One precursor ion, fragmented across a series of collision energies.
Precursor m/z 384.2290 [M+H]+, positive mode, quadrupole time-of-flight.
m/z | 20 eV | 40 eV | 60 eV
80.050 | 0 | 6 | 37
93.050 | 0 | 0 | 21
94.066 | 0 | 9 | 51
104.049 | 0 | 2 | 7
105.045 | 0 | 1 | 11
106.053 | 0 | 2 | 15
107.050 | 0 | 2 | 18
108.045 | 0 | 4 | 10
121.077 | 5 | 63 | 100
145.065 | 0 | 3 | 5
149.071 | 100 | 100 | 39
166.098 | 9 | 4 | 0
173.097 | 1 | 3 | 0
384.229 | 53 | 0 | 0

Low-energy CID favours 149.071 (C8H9N2O+), whereas high-energy CID favours 121.077 (C7H9N2+).
1. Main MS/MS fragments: 149.071 C8H9N2O+, 121.077 C7H9N2+, 107.050 C7H7O+, 106.053 C6H6N2+, 105.045 C6H5N2+, 94.066 C6H8N+
2. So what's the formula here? C22H29N3O3
3. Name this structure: 3-cyclopropyl-N-{[4-(4-ethoxyphenyl)oxan-4-yl]methyl}-1-methyl-1H-pyrazole-4-carboxamide
4. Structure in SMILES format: CCOc1ccc(C2(CNC(=O)c3cn(C)nc3C3CC3)CCOCC2)cc1
